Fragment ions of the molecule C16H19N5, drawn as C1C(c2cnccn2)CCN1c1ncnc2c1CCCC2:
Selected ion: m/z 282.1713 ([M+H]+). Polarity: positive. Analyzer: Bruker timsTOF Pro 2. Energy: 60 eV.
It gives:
over 30% | 107.061 / 118.053 / 131.062 / 134.074 / 135.092 / 148.088 / 162.103
